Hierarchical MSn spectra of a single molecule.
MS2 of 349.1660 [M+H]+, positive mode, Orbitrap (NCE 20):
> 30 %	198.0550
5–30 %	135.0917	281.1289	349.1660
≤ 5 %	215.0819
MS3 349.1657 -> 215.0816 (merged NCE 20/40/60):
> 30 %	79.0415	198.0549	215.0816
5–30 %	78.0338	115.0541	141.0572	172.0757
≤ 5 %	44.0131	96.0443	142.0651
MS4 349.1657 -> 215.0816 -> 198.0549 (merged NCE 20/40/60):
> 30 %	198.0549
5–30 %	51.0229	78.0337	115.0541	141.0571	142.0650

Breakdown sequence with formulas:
C20H21N4O2+ -(C8H10N2)-> C12H11N2O2+ -(H3N)-> C12H8NO2+
FORMULA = C20H20N4O2
SMILES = O=C(NC1CC(Cn2cccn2)C1)c1ccc(Oc2cccnc2)cc1
